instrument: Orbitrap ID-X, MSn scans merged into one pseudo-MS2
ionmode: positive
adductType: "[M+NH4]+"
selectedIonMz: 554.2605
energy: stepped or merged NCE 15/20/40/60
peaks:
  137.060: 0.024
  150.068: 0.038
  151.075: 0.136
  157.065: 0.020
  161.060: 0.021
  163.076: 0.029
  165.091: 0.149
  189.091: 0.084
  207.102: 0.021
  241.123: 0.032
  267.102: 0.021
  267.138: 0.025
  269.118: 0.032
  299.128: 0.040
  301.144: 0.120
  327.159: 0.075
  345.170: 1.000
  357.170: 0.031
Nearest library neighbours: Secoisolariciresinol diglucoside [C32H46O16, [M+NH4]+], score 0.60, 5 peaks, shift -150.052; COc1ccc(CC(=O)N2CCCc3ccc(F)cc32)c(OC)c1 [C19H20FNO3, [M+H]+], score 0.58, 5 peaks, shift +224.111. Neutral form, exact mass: 536.2258. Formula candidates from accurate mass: C27H27F3N8O (+1.3 ppm), C27H38FN2O4PS (-1.3 ppm), C27H36O11 (+1.7 ppm), C13H33F5N10O5S (-1.8 ppm), C18H41N4O10PS (-2.7 ppm); 200 CHNOPSFCl formulas within 5 ppm. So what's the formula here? C27H36O11. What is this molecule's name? [2-(3,4-Dimethoxyphenyl)-5-(3-hydroxypropyl)-7-methoxy-2,3-dihydro-1-benzofuran-3-yl]methyl hexopyranoside. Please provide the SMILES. COc1ccc(C2Oc3c(OC)cc(CCCO)cc3C2COC2OC(CO)C(O)C(O)C2O)cc1OC.
